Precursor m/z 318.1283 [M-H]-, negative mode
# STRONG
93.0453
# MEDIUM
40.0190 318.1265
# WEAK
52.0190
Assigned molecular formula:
C16H21N3O2S
Deduce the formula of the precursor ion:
C16H20N3O2S-
Structure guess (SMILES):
O=S(=O)(c1ccc(C(C)(C)C)cc1)N1CCc2nc[nH]c2C1
Which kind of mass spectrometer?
Orbitrap ID-X, MSn scans merged into one pseudo-MS2
Collision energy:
NCE 20/30/40/60 merged
